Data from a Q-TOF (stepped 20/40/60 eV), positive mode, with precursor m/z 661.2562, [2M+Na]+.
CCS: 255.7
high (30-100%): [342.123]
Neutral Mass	319.1332
Formula	C16H18FN3O3
